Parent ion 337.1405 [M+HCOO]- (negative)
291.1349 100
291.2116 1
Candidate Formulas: C15H20N2O4 (0.0 ppm), C15H26ClFS (-1.6 ppm), C10H21ClN6O2 (+2.9 ppm), C9H21N6O3P (+3.5 ppm), C16H16N6 (-4.6 ppm); 11 CHNOPSFCl formulas within 5 ppm
Formula: C15H20N2O4
Precursor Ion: C16H21N2O6-
Fragments: 291.1349 C15H19N2O4-
Neutral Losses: CH2O2 (formic acid from the adduct) to 291.1349
Groups: carboxylic acid; urea; benzene ring
Smiles: CC1CC(NC(=O)NCc2cccc(C(=O)O)c2)C(C)O1
Name: 3-({[(2,5-dimethyloxolan-3-yl)carbamoyl]amino}methyl)benzoic acid
Instrument: Orbitrap ID-X
Collision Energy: NCE 15%
